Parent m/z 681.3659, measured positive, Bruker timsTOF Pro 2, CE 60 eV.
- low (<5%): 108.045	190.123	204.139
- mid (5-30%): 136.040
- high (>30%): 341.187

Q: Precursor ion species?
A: [2M+H]+
Q: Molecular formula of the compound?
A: C20H24N2O3
Q: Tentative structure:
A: COc1ccccc1CC1CCN(C(=O)c2ccn(C)c(=O)c2)CC1
